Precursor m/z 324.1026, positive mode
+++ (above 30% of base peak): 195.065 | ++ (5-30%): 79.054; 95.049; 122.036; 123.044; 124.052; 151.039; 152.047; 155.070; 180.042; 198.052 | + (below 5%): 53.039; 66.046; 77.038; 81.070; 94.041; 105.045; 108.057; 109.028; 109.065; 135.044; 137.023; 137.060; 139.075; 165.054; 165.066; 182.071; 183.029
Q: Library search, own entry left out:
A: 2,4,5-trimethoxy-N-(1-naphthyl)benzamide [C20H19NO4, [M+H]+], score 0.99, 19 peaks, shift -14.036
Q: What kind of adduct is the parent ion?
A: [M+H]+
Q: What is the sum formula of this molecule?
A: C14H17N3O4S
Q: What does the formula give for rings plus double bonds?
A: 8
Q: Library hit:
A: N-(5-ethyl-1,3,4-thiadiazol-2-yl)-2,4,5-trimethoxybenzamide
Q: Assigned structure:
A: CCc1nnc(NC(=O)c2cc(OC)c(OC)cc2OC)s1
Q: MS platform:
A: Orbitrap ID-X
Q: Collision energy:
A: 60% (normalized)
